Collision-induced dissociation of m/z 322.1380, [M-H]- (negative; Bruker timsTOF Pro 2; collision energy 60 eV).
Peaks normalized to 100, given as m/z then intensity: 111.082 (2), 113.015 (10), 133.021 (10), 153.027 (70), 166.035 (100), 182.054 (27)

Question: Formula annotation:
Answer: C16H19F2N3O2
Question: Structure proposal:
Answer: c1(F)c(F)ccc2[nH]c(CNC(=O)C(O)C3CCCCC3)nc12
